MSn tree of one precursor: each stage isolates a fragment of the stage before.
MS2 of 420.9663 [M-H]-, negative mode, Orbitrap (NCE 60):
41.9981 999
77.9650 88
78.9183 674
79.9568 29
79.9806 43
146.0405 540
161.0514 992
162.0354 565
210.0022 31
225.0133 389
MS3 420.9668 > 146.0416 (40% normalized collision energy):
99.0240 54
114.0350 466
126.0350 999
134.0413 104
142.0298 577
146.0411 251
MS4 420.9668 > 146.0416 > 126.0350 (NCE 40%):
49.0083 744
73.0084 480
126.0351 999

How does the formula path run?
C17H11BrFN2O3S- -(C8H6BrNO3S)-> C9H5FN- -(FH)-> C9H4N-
Formula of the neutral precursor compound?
C17H12BrFN2O3S
Can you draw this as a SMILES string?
O=C(Cc1ccc(Br)cc1)NS(=O)(=O)c1ccc(F)c2ncccc12
